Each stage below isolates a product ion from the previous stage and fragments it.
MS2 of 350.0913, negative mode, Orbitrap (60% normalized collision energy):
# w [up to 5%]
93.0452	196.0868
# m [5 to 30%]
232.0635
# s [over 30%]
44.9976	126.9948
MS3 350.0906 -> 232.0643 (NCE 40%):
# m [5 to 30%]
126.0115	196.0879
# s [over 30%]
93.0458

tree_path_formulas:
C16H17ClN3O4- -(C4H6O4)-> C12H11ClN3-
ADDUCT	[M+HCOO]-
FORMULA	C15H16ClN3O2
NAME	2-(3-chlorophenoxy)-N-[(6-methylpyrimidin-4-yl)methyl]propanamide
SMILES	Cc1cc(CNC(=O)C(C)Oc2cccc(Cl)c2)ncn1
